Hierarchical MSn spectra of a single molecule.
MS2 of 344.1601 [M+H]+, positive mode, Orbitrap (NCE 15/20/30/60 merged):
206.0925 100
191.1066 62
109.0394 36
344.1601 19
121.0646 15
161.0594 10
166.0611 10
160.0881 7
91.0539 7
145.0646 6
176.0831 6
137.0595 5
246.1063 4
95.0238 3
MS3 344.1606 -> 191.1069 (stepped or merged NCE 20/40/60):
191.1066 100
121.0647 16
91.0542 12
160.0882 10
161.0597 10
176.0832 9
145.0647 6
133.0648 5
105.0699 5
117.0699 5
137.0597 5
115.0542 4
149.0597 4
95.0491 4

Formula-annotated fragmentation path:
C18H22N3O4+ -(C6H7N3O2)-> C12H15O2+
What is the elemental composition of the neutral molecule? C18H21N3O4. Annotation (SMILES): COc1ccc(OC)c(C2CCCN2C(=O)c2ccnc(OC)n2)c1.
